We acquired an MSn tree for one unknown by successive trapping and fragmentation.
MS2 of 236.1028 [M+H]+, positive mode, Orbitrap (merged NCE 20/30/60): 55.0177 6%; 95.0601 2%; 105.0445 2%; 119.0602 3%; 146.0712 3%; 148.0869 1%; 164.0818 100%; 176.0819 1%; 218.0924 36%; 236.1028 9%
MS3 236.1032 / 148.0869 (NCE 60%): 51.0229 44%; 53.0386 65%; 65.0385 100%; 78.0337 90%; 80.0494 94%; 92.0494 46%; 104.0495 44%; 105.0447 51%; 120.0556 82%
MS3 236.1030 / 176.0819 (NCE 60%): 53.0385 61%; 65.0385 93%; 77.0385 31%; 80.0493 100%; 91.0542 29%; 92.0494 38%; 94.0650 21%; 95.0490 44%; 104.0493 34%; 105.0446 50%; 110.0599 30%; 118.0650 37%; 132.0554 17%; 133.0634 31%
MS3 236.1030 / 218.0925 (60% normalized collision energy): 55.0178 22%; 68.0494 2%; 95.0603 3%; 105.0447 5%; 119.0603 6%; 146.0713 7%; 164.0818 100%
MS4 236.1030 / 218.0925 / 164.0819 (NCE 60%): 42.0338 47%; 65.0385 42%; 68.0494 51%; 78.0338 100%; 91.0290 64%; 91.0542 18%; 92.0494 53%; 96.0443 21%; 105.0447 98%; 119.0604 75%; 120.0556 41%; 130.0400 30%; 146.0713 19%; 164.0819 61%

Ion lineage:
C11H14N3O3+, minus C3H4O3 gives C8H10N3+
C11H14N3O3+, minus C2H4O2 gives C9H10N3O+
C11H14N3O3+, minus H2O gives C11H12N3O2+, minus C3H2O gives C8H10N3O+
Which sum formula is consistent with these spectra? C11H13N3O3. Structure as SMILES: Cc1cc(=O)n(CCC(=O)O)c2nn(C)cc12.
